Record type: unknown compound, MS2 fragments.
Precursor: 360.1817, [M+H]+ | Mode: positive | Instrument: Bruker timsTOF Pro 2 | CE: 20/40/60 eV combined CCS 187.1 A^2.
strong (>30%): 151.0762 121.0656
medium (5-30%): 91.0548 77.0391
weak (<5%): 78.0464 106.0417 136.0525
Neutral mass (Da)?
359.1733
Elemental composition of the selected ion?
C20H26NO5+
Which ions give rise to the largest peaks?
151.0762 C9H11O2+, 121.0656 C8H9O+, 91.0548 C7H7+
Fragment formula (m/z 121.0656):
C8H9O+
Which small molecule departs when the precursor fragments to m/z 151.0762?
C11H15NO3
What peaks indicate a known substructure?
121.0656 = methoxybenzyl; 91.0548 = benzyl/tropylium; 77.0391 = phenyl
Assigned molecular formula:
C20H25NO5
What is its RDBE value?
9
Does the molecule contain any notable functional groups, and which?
amide; methoxy; benzene ring
Can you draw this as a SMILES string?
c1(OC)cc(OC)ccc1CN(C)C(=O)COc1ccc(C)cc1OC
